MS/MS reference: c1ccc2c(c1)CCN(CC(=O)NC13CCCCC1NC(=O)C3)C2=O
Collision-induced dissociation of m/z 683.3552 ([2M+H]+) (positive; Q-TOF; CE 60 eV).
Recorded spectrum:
mass/charge  Rel. Int. (%)  Ion
160.076  100  C10H10NO+
188.071  60  C11H10NO2+
138.092  11  C8H12NO+
Collision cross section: 249.6
